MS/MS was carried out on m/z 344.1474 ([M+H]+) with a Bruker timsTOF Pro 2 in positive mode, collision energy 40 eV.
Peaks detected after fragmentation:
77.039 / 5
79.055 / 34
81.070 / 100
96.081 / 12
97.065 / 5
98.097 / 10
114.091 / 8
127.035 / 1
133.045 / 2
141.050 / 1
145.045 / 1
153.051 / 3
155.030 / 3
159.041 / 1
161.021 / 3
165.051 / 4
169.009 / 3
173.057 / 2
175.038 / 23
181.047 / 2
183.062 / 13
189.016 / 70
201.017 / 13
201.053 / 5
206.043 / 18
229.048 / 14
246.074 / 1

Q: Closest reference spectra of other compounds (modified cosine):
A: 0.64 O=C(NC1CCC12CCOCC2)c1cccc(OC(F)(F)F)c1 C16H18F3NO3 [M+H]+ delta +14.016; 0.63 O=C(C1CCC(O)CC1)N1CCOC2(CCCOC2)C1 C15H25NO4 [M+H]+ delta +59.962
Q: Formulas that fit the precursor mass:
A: C17H20F3NO3 (+1.7 ppm), C14H25Cl2F2N3 (+2.2 ppm), C19H21NO5 (-5.4 ppm), C12H21N7O3S (-7.4 ppm); 54 CHNOPSFCl formulas within 10 ppm
Q: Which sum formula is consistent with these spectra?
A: C17H20F3NO3
Q: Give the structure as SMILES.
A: C=CCOc1ccc(C(F)(F)F)cc1C(=O)NC1CCC(O)CC1
